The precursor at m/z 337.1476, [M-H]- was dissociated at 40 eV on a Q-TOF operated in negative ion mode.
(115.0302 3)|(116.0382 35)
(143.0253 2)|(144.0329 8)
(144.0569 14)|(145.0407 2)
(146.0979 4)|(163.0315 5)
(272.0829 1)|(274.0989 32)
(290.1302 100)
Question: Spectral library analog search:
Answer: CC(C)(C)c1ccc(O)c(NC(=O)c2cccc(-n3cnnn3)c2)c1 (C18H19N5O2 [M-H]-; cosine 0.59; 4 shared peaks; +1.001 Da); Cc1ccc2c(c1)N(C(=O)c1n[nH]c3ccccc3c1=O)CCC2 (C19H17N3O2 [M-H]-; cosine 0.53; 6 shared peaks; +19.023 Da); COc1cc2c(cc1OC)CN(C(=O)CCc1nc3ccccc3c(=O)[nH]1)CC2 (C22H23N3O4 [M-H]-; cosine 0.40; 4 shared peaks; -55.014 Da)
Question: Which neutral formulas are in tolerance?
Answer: C21H23ClN2 (-0.3 ppm), C19H19FN4O (+1.7 ppm), C9H23ClN10S (+9.6 ppm); 49 CHNOPSFCl formulas within 10 ppm
Question: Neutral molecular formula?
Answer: C19H19FN4O
Question: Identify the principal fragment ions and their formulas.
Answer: 290.1302 C18H16N3O-, 146.0979 C10H12N-, 144.0569 C8H6N3-
Question: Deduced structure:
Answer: CC(C)(CNC(=O)c1ccc(-n2cnnc2)cc1)c1ccccc1F
